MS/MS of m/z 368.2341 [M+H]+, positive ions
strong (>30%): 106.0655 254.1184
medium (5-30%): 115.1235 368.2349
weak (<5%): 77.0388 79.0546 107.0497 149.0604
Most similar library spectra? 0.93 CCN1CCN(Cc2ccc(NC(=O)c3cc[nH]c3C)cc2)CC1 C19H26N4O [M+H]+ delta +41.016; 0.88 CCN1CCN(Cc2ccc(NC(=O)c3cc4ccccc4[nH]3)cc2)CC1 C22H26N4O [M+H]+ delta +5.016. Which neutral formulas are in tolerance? C22H29N3O2 (+2.3 ppm), C12H30FN9OS (-2.7 ppm), C14H33N5O4S (+4.1 ppm), C15H26FN9O (+6.5 ppm); 32 CHNOPSFCl formulas within 10 ppm. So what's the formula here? C22H29N3O2. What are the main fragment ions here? 254.1184 C16H16NO2+; 115.1235 C6H15N2+; 107.0497 C7H7O+; 106.0655 C7H8N+; 77.0388 C6H5+. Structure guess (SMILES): CCN1CCN(Cc2ccc(NC(=O)CCOc3ccccc3)cc2)CC1. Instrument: Bruker timsTOF Pro 2. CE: 20/40/60 eV combined. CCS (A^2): 204.4.
